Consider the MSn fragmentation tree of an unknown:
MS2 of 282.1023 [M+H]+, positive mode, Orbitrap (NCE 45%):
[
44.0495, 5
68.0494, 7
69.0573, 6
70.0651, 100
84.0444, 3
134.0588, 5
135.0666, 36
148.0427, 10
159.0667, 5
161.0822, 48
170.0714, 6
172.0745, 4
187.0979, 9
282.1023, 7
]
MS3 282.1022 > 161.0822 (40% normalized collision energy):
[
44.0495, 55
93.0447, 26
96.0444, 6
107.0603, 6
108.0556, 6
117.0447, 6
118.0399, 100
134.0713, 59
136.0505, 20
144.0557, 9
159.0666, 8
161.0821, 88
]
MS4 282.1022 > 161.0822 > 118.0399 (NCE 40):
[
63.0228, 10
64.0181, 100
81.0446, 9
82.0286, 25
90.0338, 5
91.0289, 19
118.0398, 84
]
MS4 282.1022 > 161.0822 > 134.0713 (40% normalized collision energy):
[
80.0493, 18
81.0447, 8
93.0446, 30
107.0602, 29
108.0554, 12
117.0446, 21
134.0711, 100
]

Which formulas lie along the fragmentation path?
C11H16N5O2S+ -(C3H7NO2S)-> C8H9N4+ -(C2H5N)-> C6H4N3+
C11H16N5O2S+ -(C3H7NO2S)-> C8H9N4+ -(CHN)-> C7H8N3+
FORMULA: C11H15N5O2S
SMILES: c1(NC2CC(NS(C)(=O)=O)C2)ncnc2[nH]ccc12
